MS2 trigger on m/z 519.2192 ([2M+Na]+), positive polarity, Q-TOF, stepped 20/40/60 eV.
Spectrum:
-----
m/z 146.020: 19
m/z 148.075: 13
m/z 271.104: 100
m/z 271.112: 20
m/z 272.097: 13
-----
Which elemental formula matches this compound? C13H16N2O3
Structure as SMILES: O=C(O)CC1CCCCN1C(=O)c1ccccn1
